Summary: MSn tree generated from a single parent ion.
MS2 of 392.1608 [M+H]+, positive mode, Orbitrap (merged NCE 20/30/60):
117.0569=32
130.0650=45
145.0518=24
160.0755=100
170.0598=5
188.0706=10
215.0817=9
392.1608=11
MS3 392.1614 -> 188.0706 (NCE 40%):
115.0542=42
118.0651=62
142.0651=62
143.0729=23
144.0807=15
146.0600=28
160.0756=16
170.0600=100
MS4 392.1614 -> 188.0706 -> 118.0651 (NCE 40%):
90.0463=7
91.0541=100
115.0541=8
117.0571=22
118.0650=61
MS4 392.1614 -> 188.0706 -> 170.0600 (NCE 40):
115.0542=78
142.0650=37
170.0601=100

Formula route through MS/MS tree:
C22H22N3O4+ -(C11H12N2O2)-> C11H10NO2+ -(C3H2O2)-> C8H8N+
C22H22N3O4+ -(C11H12N2O2)-> C11H10NO2+ -(H2O)-> C11H8NO+
Molecular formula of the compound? C22H21N3O4. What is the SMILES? O=C(O)C(Cc1c[nH]c2ccccc12)NC(=O)Cn1ccc2cc(OC)ccc21.
